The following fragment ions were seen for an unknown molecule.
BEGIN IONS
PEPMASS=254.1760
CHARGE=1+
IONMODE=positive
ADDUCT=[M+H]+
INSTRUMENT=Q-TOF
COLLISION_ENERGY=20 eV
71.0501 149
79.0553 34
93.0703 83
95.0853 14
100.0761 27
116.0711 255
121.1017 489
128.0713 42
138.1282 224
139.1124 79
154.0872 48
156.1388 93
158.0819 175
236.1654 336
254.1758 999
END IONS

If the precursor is [M+H]+, then M = 254.1760 - 1.0073 = 253.1687 Da.
My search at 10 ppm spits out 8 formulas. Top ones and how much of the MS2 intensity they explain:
C14H23NO3 +3.7 ppm, 90%
C12H20FN5 -6.1 ppm, 39%
C8H24N5O2P +7.7 ppm, 40%
C7H20FN7O2 +9.8 ppm, 38%
C14H23NO3 accounts for m/z 138.1282 as C9H16N+, something the runner-up C8H24N5O2P cannot do.
Taking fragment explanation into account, C14H23NO3 ranks highest (+3.7 ppm; RDBE 4).
Breaking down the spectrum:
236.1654 C14H22NO2+, loss of water (H2O)
158.0819 C7H12NO3+, loss of C7H12
138.1282 C9H16N+, loss of C5H8O3
121.1017 C9H13+, loss of C5H11NO3
116.0711 C5H10NO2+, loss of C9H14O
Each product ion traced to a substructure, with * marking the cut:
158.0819 *OC(*)CNC(=O)C1CCCO1
116.0711 *NC(=O)C1CCCO1
The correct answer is rac-N-{[(3aR,7aS)-octahydro-1-benzofuran-2-yl]methyl}oxolane-2-carboxamide, C14H23NO3, SMILES O=C(NCC1CC2CCCCC2O1)C1CCCO1.
